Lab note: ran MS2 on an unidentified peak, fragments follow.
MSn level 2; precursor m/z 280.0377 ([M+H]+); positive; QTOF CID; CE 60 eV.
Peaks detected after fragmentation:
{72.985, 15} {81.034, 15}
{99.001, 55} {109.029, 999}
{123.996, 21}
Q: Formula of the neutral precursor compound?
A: C13H10ClNO4
Q: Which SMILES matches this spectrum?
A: Cc1ccc(C(=O)Nc2cc(Cl)cc(C(=O)O)c2)o1
